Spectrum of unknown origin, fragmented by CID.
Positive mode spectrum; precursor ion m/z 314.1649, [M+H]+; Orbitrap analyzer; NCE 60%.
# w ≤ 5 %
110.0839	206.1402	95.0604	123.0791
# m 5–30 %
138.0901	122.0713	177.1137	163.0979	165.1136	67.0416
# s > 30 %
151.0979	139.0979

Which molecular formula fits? C13H23N5O2S
Any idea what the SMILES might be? CCCS(=O)(=O)N1CCN(c2cc(N(C)C)cnn2)CC1
